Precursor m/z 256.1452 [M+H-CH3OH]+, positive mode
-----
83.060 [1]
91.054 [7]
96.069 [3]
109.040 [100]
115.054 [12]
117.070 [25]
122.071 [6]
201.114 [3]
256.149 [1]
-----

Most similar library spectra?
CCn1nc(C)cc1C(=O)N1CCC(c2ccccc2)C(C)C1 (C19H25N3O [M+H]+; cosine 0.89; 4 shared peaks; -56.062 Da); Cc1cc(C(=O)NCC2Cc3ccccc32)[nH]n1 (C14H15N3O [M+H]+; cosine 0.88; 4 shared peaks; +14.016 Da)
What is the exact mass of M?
287.1634
Formula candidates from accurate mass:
C9H21N9S (+0.3 ppm), C16H21N3O2 (+2.7 ppm), C15H26ClNO2 (-3.7 ppm), C9H18FN9O (+8.0 ppm), C13H25N3O2S (-9.1 ppm); 15 CHNOPSFCl formulas within 10 ppm
Suggest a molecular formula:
C16H21N3O2
Fragment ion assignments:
122.071 C6H8N3+; 117.070 C9H9+; 115.054 C9H7+; 109.040 C5H5N2O+; 91.054 C7H7+
Notable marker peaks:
91.054 = benzyl/tropylium
Propose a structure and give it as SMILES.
COCC(Cc1ccccc1)N(C)C(=O)c1cnn(C)c1
Instrument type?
Bruker timsTOF Pro 2
Which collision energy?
40 eV
Collision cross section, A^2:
155.3
